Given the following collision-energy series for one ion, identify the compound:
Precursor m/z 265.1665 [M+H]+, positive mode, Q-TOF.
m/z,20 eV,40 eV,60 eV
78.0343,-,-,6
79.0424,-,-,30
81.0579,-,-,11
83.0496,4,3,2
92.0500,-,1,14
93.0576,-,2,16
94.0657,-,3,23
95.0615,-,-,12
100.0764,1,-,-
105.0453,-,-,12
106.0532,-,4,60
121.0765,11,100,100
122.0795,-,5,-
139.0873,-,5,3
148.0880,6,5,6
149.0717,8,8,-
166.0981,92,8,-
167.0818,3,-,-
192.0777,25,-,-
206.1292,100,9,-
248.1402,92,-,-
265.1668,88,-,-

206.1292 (C11H16N3O+) dominates at low energy and 121.0765 (C7H9N2+) at high energy.
Formula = C13H20N4O2
Smiles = CN(C)c1ccnc(C(=O)NC(C)(C)CC(N)=O)c1
